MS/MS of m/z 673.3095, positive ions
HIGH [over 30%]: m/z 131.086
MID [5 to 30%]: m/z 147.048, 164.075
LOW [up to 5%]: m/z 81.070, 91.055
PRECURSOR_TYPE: [2M+H]+. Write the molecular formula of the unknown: C17H24N2O3S. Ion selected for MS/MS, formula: C34H49N4O6S2+. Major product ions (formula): 164.075 C6H14NO2S+, 147.048 C6H11O2S+, 131.086 C10H11+. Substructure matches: sulfone, urea, benzene ring. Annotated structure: O=C(NCc1ccc2c(c1)CCC2)NCC1CCS(=O)(=O)CC1. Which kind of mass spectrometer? Bruker timsTOF Pro 2. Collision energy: 60 eV. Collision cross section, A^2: 251.6.
